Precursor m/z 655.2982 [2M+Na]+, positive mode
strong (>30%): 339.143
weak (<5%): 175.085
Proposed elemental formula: C16H20N4O3
Identify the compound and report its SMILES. COc1ncccc1CNC(=O)N1CCCC1c1cc(C)no1
What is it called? N-[(2-methoxypyridin-3-yl)methyl]-2-(3-methyl-1,2-oxazol-5-yl)pyrrolidine-1-carboxamide
Which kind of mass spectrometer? Bruker timsTOF Pro 2
CE: stepped 20/40/60 eV
Collision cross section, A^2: 245.2
